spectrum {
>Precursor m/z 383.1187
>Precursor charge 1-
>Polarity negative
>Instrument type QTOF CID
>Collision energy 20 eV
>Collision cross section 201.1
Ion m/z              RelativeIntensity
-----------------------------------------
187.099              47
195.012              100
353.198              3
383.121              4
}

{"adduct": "[M-H]-", "neutral_mass": "384.1256", "formula": "C19H20N4O3S", "fragments": "195.012 C9H7O3S-; 187.099 C10H11N4-", "groups": "amide, sulfone, benzene ring", "smiles": "CCS(=O)(=O)c1ccccc1C(=O)Nc1cccc(-c2nnc(C)n2C)c1", "name": "N-[3-(4,5-dimethyl-4H-1,2,4-triazol-3-yl)phenyl]-2-(ethanesulfonyl)benzamide"}
